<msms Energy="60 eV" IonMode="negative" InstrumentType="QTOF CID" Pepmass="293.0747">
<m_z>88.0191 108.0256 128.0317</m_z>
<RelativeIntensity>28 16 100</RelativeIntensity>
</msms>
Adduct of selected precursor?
[M-H]-
Determine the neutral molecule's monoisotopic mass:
294.0816
Neutral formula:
C14H12F2N2O3
Formula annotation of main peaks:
128.0317 C6H4F2N-; 108.0256 C6H3FN-; 88.0191 C6H2N-
What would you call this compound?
N-(3,4-difluorophenyl)-3-[(furan-2-yl)formamido]propanamide
Compound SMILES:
O=C(CCNC(=O)c1ccco1)Nc1ccc(F)c(F)c1
